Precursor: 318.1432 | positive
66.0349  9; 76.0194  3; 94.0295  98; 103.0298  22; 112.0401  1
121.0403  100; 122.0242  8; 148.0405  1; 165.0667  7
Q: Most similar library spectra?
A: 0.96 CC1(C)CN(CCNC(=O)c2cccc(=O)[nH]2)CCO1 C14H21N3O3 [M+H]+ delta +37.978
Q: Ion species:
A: [M+H]+
Q: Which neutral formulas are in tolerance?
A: C9H24FN5O2S2 (+1.2 ppm), C14H18F3N3O2 (+2.6 ppm), C9H21F2N5O3S (+8.2 ppm); 38 CHNOPSFCl formulas within 10 ppm
Q: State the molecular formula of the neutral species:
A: C14H18F3N3O2
Q: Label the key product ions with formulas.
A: 165.0667 C8H9N2O2+, 122.0242 C6H4NO2+
Q: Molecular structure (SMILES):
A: CC1(C)CN(CC(F)(F)F)CCN1C(=O)c1cccc(=O)[nH]1
Q: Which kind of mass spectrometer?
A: Bruker timsTOF Pro 2
Q: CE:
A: 60 eV
Q: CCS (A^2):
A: 166.7
